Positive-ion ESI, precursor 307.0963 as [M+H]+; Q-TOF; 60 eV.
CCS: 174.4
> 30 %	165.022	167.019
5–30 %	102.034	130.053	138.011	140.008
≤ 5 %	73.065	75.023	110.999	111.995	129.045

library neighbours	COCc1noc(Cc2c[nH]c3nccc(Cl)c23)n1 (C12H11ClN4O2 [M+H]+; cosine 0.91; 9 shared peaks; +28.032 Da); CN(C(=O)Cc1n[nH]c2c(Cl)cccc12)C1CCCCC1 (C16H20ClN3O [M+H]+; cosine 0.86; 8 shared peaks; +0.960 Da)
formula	C14H15ClN4O2
smiles	COC(C)(C)c1noc(Cc2c[nH]c3nccc(Cl)c23)n1
